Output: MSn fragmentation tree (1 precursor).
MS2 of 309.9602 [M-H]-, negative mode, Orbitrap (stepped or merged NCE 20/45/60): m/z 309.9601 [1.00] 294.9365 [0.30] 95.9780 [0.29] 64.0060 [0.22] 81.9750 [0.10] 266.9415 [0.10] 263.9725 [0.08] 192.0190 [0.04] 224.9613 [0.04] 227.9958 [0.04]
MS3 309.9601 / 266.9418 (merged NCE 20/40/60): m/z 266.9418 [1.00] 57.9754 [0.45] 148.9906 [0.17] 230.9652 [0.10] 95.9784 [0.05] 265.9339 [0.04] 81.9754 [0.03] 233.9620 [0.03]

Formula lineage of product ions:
C12H6Cl2N3OS-, minus C2H3O gives C10H3Cl2N3S-
What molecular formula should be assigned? C12H7Cl2N3OS
Output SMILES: CSc1nc(-c2ccc(Cl)cc2Cl)[nH]c(=O)c1C#N
